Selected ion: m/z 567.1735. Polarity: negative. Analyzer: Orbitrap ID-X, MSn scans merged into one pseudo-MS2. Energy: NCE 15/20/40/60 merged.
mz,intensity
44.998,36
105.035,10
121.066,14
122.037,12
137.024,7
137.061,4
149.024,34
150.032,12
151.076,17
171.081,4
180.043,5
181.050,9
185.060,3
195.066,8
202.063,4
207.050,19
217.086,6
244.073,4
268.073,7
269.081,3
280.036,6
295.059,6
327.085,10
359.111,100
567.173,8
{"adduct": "[M+HCOO]-", "neutral_mass": "522.1737", "formula": "C25H30O12", "smiles": "COC(=O)c1c(C)cc(OC(=O)c2c(C)cc(OC)cc2OC)cc1OC1OC(CO)C(O)C(O)C1O"}
